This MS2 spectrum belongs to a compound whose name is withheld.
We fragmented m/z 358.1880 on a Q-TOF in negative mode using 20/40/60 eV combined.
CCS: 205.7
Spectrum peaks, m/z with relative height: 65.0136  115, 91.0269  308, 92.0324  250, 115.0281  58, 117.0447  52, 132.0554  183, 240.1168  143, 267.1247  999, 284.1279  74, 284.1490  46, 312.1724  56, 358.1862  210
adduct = [M-H]-
neutral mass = 359.1957
fragments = 284.1490 C15H18N5O-; 132.0554 C7H6N3-; 117.0447 C7H5N2-; 65.0136 C3HN2-
neutral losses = C3H6O2 (C3H6O2 (methyl acetate or propionic acid)) to 284.1490
formula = C18H25N5O3
rdbe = 9
smiles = COC1CC(c2nnc(C)o2)N(C(=O)c2cc(C3CCCCC3)n[nH]2)C1
